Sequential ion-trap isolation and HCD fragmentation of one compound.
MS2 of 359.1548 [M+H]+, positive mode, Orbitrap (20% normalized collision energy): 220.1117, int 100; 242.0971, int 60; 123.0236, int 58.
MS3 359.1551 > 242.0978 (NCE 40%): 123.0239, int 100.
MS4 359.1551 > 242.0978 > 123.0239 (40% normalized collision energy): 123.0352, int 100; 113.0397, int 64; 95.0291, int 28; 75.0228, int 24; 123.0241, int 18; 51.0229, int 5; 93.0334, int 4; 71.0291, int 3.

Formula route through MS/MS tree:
C23H20FN2O+ -(C8H7N)-> C15H13FNO+ -(C8H9N)-> C7H4FO+
Q: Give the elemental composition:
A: C23H19FN2O
Q: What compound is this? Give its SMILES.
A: O=C(NCC(c1ccccc1)c1c[nH]c2ccccc12)c1ccc(F)cc1
